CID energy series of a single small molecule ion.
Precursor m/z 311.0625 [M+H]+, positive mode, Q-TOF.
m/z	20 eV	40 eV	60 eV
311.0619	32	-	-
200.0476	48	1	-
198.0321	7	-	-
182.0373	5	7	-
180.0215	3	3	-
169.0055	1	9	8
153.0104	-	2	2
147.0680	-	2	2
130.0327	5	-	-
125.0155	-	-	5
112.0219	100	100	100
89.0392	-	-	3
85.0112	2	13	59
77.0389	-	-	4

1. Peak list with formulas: 200.0476 C9H11ClNO2+; 112.0219 C5H6NS+
2. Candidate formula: C14H15ClN2O2S
3. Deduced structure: Cc1ncsc1CN(C)Cc1c(Cl)cccc1C(=O)O
4. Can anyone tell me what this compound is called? 3-chloro-2-({methyl[(4-methyl-1,3-thiazol-5-yl)methyl]amino}methyl)benzoic acid
